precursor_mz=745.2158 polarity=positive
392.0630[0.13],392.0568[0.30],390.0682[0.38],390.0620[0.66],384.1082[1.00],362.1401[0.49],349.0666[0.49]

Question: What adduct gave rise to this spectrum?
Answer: [2M+Na]+
Question: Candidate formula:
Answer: C14H23N3O4S2
Question: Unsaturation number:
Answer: 5
Question: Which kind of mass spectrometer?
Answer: Bruker timsTOF Pro 2
Question: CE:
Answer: 40 eV
Question: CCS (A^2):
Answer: 261.3
